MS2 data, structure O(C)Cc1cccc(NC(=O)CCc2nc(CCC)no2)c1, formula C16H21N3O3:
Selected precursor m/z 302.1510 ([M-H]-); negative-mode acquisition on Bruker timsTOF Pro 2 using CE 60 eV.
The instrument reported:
95.026	270
103.042	39
105.059	464
106.067	661
131.050	29
136.077	999
162.068	45
164.071	43
Ion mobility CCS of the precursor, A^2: 184.9
